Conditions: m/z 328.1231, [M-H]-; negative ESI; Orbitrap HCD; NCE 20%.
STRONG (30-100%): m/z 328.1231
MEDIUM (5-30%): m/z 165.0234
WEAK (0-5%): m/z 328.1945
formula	C16H19N5OS
smiles	C(CC(C)C)(C(=O)Nc1n[nH]c(-c2cccs2)n1)n1cccc1
